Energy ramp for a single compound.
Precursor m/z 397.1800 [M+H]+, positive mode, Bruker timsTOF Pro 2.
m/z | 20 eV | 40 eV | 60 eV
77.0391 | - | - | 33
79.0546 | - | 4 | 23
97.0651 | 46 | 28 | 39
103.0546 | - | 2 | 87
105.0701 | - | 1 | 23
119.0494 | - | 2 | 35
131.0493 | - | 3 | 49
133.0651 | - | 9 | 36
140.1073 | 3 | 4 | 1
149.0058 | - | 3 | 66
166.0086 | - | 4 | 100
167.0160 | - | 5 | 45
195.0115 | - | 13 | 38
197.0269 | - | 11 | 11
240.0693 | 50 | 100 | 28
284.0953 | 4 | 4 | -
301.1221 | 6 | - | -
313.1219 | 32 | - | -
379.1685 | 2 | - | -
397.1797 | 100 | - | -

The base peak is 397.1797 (C19H29N2O5S+) when the collision energy is low and 166.0086 (C8H6O2S+) when it is high.
Exercise: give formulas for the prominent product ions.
313.1219 C14H21N2O4S+; 240.0693 C11H14NO3S+; 197.0269 C9H9O3S+; 195.0115 C9H7O3S+; 167.0160 C8H7O2S+; 166.0086 C8H6O2S+; 149.0058 C8H5OS+; 133.0651 C9H9O+
Write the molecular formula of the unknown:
C19H28N2O5S
What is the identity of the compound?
5-{1,8-dioxa-4-azaspiro[5.5]undecane-4-carbonyl}-N,N,2,3-tetramethylbenzene-1-sulfonamide
Q: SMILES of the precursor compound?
O1CCCC2(C1)CN(C(=O)c1cc(C)c(C)c(S(=O)(=O)N(C)C)c1)CCO2
